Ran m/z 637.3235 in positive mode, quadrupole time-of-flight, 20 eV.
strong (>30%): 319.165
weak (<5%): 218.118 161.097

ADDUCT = [2M+H]+
FORMULA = C17H22N2O4
FRAGMENTS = 319.165 C17H23N2O4+
RDBE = 8
SMILES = CC(C)(C)c1ccc(C(=O)NCC(=O)NC2COC(=O)C2)cc1
NAME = 2-[(4-tert-butylphenyl)formamido]-N-[(3S)-5-oxooxolan-3-yl]acetamide
